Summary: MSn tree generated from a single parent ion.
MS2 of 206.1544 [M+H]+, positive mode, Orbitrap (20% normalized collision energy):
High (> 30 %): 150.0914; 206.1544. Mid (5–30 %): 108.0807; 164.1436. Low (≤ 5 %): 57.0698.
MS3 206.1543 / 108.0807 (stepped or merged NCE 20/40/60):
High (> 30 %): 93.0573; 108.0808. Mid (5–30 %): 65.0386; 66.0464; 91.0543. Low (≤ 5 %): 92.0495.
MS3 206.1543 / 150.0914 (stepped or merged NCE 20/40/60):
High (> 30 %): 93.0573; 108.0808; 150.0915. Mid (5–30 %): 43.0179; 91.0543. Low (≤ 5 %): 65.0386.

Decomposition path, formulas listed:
C13H20NO+, minus C6H10O gives C7H10N+
C13H20NO+, minus C4H8 gives C9H12NO+
Anyone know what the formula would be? C13H19NO. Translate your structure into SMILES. CCCCc1ccc(NC(C)=O)c(C)c1.
